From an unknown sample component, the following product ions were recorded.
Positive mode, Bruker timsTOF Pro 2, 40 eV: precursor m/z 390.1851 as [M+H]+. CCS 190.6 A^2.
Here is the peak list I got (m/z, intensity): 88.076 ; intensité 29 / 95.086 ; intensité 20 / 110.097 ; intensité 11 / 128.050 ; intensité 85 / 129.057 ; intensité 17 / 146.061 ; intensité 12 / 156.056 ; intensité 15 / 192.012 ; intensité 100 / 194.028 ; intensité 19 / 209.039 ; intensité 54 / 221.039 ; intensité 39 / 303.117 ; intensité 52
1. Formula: C20H27N3O3S
2. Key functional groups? tertiary amine; sulfonamide; benzene ring; pyridine; morpholine
3. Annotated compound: N-{[1-(morpholin-4-yl)cyclohexyl]methyl}isoquinoline-5-sulfonamide
4. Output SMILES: O=S(=O)(NCC1(N2CCOCC2)CCCCC1)c1cccc2cnccc12
